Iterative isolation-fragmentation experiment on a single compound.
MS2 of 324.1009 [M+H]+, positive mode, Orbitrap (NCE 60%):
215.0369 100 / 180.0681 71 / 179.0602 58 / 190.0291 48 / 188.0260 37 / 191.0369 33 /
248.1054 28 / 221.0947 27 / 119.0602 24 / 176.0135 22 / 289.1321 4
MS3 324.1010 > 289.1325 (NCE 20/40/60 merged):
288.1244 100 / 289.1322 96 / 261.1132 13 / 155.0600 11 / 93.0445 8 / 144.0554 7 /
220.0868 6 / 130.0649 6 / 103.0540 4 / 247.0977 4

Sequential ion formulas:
C17H15ClN5+ -(Cl)-> C17H15N5+
1. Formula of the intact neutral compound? C17H14ClN5
2. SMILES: Cc1cc(-n2ccnc2)n2nc(C)c(-c3ccc(Cl)cc3)c2n1
